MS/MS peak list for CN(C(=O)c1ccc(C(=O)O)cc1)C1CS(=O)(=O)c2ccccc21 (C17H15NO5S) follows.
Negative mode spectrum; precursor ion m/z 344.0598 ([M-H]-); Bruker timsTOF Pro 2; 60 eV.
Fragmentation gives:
76.0320 = 1.00; 101.0400 = 0.12; 117.0347 = 0.02; 133.0538 = 0.16
Collision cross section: 189.6
